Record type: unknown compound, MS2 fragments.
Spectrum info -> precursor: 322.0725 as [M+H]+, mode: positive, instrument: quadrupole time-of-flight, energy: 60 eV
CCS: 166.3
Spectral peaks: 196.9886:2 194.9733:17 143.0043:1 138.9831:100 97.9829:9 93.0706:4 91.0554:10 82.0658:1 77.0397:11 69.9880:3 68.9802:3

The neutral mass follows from [M+H]+ as 322.0725 - 1.0073 = 321.0652 Da.
Formula: C13H14F3NO3S, +1.8 ppm, RDBE 6 (one of 73 candidates at 10 ppm).
How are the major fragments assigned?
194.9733 C6H2F3O2S+, loss of C7H13NO
138.9831 C4H2F3S+, loss of C9H13NO3
We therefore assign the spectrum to N1(C(=O)c2ccc(SC(F)(F)F)o2)C2CCC1CC(O)C2, a compound of formula C13H14F3NO3S.
